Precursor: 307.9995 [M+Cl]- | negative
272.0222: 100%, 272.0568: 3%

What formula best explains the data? C13H8ClN3O2
Major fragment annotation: 272.0222 C13H7ClN3O2-
Any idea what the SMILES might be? O=[N+]([O-])c1ccc2nc(-c3ccc(Cl)cc3)[nH]c2c1
Which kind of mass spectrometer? Orbitrap ID-X
Which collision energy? NCE 15
